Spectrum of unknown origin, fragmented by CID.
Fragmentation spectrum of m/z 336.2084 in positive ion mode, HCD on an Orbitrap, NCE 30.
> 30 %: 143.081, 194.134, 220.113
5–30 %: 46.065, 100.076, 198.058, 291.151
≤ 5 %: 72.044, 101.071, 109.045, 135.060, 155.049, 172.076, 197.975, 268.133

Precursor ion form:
[M+H]+
Name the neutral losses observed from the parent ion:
C2H7N (dimethylamine or ethylamine) to 291.151
Predicted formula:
C18H26FN3O2
Proposed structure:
CN(C)C(=O)CCNC(=O)N1CCC(Cc2cccc(F)c2)CC1
